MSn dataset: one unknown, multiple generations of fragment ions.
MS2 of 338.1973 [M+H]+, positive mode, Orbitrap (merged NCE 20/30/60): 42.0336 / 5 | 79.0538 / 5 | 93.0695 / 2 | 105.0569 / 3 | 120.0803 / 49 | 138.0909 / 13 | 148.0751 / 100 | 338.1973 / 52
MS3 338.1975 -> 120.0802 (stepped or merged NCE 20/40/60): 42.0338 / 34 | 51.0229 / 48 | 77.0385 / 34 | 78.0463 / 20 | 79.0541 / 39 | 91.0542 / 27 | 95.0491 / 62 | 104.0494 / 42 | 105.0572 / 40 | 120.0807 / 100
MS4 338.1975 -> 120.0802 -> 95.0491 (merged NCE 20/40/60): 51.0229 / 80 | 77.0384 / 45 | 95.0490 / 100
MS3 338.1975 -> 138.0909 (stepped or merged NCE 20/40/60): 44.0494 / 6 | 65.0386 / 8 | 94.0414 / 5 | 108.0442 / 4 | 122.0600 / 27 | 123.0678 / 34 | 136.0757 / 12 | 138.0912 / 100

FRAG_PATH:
C19H24N5O+ -(C11H14N4O)-> C8H10N+
formula	C19H23N5O
smiles	C1C2CN(c3ncccn3)CC2CN1C(=O)c1cccc(N(C)C)c1
